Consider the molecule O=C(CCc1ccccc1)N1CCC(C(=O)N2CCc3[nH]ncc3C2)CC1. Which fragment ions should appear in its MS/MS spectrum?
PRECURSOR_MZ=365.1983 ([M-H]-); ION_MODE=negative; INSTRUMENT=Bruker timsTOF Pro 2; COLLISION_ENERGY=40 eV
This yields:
> 30 % | 93.0471 [C5H5N2-]
5–30 % | 95.0628 [C5H7N2-]; 127.0861 [C6H11N2O-]; 148.0792; 216.1361; 259.1458 [C15H19N2O2-]; 365.1968 [C21H25N4O2-]
